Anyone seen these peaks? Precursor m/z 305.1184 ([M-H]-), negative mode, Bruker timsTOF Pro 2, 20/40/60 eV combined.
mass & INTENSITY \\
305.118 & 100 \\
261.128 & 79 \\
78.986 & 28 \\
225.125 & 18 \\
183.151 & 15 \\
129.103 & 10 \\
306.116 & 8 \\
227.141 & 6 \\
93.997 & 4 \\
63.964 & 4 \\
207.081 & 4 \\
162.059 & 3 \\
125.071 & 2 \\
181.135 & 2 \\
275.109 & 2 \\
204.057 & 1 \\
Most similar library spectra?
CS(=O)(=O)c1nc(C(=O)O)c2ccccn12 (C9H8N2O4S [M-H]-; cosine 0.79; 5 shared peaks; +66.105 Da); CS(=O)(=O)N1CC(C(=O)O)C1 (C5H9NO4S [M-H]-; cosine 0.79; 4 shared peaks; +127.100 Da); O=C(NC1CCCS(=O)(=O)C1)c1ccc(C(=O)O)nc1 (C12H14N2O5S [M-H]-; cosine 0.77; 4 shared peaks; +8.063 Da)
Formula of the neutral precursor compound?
C12H22N2O5S
Name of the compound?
1-(2-methanesulfonamido-3-methylpentanoyl)pyrrolidine-3-carboxylic acid
Assigned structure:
CCC(C)C(NS(C)(=O)=O)C(=O)N1CCC(C(=O)O)C1
